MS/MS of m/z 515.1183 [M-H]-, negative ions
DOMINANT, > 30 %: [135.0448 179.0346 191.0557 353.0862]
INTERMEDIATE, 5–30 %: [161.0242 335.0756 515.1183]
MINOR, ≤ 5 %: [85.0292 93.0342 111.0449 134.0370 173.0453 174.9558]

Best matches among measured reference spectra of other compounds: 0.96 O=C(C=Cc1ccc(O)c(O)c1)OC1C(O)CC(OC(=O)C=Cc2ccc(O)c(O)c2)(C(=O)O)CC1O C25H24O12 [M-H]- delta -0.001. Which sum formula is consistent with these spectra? C25H24O12. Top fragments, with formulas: 353.0862 C16H17O9-, 335.0756 C16H15O8-, 191.0557 C7H11O6-, 179.0346 C9H7O4-, 135.0448 C8H7O2-. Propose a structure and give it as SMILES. O=C(C=Cc1ccc(O)c(O)c1)OC1CC(OC(=O)C=Cc2ccc(O)c(O)c2)(C(=O)O)CC(O)C1O. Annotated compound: Cynarin. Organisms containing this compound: Echinacea angustifolia, Cynara cardunculus and others. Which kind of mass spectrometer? Orbitrap ID-X. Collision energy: merged NCE 20/30/60.
